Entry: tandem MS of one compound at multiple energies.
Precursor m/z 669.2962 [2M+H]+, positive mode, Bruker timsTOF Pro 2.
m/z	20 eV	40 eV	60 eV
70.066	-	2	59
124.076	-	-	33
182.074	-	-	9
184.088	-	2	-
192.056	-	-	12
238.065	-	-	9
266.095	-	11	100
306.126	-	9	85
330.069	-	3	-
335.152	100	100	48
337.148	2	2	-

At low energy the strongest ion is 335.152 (C18H24ClN2O2+), but at high energy 266.095 (C14H17ClNO2+) outgrows it.
Question: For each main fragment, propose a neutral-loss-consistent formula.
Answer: 335.152 C18H24ClN2O2+, 306.126 C17H21ClNO2+, 266.095 C14H17ClNO2+, 124.076 C7H10NO+, 70.066 C4H8N+
Question: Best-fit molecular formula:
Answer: C18H23ClN2O2
Question: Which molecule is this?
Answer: N-(3-chloro-2,6-diethylphenyl)-1-cyclopropyl-5-oxopyrrolidine-3-carboxamide
Question: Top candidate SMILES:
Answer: c1cc(CC)c(NC(=O)C2CC(=O)N(C3CC3)C2)c(CC)c1Cl
